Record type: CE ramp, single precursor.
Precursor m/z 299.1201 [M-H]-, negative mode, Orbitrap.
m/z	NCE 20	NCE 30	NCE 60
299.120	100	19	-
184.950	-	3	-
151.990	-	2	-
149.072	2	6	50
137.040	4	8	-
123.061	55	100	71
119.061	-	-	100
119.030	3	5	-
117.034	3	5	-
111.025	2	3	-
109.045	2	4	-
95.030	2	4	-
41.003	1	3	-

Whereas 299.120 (C17H16FN2O2-) is the most intense fragment under gentle conditions, 119.061 (C7H7N2-) prevails under harsh ones.
1. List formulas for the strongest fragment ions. 149.072 C8H9N2O-, 123.061 C8H8F-, 119.061 C7H7N2-
2. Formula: C17H17FN2O2
3. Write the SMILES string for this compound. CC(C(=O)Nc1cnc2c(c1)COCC2)c1cccc(F)c1
